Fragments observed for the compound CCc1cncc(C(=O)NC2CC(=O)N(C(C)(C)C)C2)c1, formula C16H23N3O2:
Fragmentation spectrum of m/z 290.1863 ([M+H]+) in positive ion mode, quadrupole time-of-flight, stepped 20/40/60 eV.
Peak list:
moz:290.187, i:6, assignment:C16H24N3O2+
moz:234.124, i:100, assignment:C12H16N3O2+
moz:151.087, i:68, assignment:C8H11N2O+
moz:140.107, i:3, assignment:C8H14NO+
moz:136.064, i:7, assignment:C7H8N2O+
moz:134.061, i:12, assignment:C8H8NO+
moz:108.081, i:5, assignment:C7H10N+
moz:106.066, i:13, assignment:C7H8N+
moz:93.058, i:7, assignment:C6H7N+
moz:84.045, i:52, assignment:C4H6NO+
Ion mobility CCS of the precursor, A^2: 182.1
